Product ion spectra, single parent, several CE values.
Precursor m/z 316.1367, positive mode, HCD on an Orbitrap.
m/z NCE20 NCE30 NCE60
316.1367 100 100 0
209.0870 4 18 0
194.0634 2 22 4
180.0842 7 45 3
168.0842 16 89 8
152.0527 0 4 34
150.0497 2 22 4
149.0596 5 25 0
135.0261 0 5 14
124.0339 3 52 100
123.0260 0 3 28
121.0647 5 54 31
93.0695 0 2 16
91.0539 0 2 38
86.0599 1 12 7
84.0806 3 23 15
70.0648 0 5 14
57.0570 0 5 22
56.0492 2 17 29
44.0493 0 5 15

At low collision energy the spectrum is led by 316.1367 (C18H22NO2S+); at high energy, 124.0339 (C7H8S+) takes over.
How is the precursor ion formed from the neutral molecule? [M+H]+
Annotate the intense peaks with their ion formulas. 209.0870 C11H15NOS+, 194.0634 C10H12NOS+, 180.0842 C10H14NS+, 168.0842 C9H14NS+, 152.0527 C8H10NS+, 150.0497 C9H10S+, 149.0596 C9H9O2+, 135.0261 C8H7S+
Chemical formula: C18H21NO2S
Propose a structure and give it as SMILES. Cc1ccccc1OCC(=O)N1CCC(c2ccsc2)CC1
